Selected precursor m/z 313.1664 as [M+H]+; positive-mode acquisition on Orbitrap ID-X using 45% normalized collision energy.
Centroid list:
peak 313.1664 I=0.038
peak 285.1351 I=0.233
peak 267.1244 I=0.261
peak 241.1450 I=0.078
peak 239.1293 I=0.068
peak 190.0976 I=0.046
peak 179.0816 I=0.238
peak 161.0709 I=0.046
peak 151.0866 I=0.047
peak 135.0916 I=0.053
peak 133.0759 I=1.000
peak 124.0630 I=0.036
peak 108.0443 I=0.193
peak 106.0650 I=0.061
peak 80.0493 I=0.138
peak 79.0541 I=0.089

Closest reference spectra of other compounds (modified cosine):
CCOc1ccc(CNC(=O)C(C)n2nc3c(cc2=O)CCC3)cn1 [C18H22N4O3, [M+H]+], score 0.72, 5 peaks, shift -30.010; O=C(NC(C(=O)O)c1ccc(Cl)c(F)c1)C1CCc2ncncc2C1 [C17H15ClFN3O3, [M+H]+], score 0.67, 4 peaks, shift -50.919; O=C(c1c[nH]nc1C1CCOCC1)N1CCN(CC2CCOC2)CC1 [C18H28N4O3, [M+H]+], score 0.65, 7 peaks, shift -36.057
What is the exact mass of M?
312.1586
Elemental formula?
C17H20N4O2
Report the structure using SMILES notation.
CCOc1cc(CNC(=O)c2ncnc3c2CCCC3)ccn1
Compound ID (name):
N-[(2-Ethoxypyridin-4-yl)methyl]-5,6,7,8-tetrahydroquinazoline-4-carboxamide
